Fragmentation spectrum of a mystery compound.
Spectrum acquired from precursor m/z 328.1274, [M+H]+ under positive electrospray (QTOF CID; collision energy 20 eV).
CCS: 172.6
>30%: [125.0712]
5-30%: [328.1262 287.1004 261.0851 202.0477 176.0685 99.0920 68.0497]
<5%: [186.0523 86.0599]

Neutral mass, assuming [M+H]+: 328.1274 - 1.0073 = 327.1201 Da.
Of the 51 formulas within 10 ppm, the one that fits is C15H16F3N3O2 (+2.0 ppm, RDBE 8).
Given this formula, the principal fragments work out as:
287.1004 C13H14F3N2O2+, loss of C2H3N
176.0685 C8H9F3N+, loss of C7H8N2O2
125.0712 C6H9N2O+, loss of C9H8F3NO
99.0920 C5H11N2+, loss of C10H6F3NO2
68.0497 C4H6N+, loss of C11H11F3N2O2
Annotated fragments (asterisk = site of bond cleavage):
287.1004 *C(C)N(C)C(=O)C(=O)Nc1cccc(CC(F)(F)F)c1
176.0685 *Nc1cccc(CC(F)(F)F)c1
125.0712 *C(=O)N(C)C(C)CC#N
99.0920 *N(C)C(C)CC#N
Record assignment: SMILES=CC(CC#N)N(C)C(=O)C(=O)Nc1cccc(CC(F)(F)F)c1; formula=C15H16F3N3O2
